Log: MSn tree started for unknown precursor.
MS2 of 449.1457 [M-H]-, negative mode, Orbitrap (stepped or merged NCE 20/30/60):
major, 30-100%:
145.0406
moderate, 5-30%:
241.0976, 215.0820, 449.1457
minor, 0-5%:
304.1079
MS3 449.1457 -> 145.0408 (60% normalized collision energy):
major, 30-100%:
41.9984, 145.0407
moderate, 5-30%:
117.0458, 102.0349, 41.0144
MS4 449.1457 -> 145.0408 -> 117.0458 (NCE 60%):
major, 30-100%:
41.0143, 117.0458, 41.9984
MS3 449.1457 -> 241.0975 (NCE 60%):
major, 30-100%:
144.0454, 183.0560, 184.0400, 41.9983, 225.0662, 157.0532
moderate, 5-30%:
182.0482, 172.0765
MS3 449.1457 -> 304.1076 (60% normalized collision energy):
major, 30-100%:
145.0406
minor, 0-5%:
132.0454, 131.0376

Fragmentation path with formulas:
C23H21N4O6- -(C15H16N2O5)-> C8H5N2O- -(CO)-> C7H5N2-
C23H21N4O6- -(C9H8N2O4)-> C14H13N2O2-
C23H21N4O6- -(C5H7NO4)-> C18H14N3O2-
FORMULA: C23H22N4O6
SMILES: CC1(C)C(=O)N2c3ccccc3C(O)(CC(C(=O)O)n3cnc4ccccc4c3=O)C2N1O
